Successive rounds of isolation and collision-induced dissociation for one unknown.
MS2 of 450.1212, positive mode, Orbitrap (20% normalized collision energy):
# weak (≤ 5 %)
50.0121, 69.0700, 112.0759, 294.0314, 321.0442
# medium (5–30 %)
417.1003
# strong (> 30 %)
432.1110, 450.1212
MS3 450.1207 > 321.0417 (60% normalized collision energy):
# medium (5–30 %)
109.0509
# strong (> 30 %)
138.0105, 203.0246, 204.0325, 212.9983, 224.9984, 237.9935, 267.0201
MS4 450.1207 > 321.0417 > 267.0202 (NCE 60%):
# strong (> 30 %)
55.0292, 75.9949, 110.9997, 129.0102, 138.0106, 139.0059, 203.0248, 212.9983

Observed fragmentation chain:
C19H22Cl2N7O2+ -(C6H11NO2)-> C13H11Cl2N6+ -(C2H2N2)-> C11H9Cl2N4+
Give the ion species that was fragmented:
[M+H]+
Which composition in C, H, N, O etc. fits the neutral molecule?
C19H21Cl2N7O2
Identify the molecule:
JAK/HDAC-IN-1
Which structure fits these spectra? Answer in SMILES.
c1cc(Nc2nc(Nc3cnn(CCCCCC(=O)NO)c3)ncc2Cl)ccc1Cl
